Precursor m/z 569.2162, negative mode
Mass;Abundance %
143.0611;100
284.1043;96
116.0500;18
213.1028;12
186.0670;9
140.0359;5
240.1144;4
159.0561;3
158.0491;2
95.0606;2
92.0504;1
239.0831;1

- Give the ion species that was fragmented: [2M-H]-
- What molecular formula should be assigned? C15H15N3O3
- Which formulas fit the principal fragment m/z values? 284.1043 C15H14N3O3-, 213.1028 C13H13N2O-, 143.0611 C9H7N2-
- What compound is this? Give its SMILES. O=C(NC1CC(C(=O)O)C1)c1cnn(-c2ccccc2)c1
- Instrument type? Bruker timsTOF Pro 2
- CE: 60 eV
- Collision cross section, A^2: 239.7
